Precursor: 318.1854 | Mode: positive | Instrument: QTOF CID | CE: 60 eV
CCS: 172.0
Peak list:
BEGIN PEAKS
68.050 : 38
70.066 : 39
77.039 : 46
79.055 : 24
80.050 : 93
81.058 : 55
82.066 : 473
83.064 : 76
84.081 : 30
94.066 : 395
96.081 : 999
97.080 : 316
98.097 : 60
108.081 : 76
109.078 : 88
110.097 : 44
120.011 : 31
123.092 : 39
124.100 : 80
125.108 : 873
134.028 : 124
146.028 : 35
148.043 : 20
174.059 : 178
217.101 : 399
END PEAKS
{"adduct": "[M+H]+", "formula": "C14H27N3O3S", "smiles": "CCN(CC)C(=O)C(C)N1CCC(N2CCCS2(=O)=O)C1"}
